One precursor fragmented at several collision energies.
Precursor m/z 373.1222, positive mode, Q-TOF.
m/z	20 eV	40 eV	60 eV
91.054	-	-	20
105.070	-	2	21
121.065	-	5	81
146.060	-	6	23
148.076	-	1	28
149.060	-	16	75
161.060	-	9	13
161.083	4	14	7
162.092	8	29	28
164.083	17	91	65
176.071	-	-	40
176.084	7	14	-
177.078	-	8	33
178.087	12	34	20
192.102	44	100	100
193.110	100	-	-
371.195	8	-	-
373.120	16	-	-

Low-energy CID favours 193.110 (C11H15NO2+), whereas high-energy CID favours 192.102 (C11H14NO2+).
Adduct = [M+H]+
Formula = C19H20N2O4S
Smiles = COc1cc2c(cc1OC)CN(S(=O)(=O)c1cc(C#N)ccc1C)CC2
